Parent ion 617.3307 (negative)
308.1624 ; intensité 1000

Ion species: [2M-H]-
What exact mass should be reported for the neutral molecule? 309.1689
So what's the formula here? C15H23N3O4
Which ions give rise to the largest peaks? 308.1624 C15H22N3O4-
SMILES: C(C)(CN(C(=O)COc1c(C)nn(C)c1C)C1CC1)C(=O)O
Which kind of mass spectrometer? Bruker timsTOF Pro 2
Collision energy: 20 eV
Collision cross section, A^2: 239.1
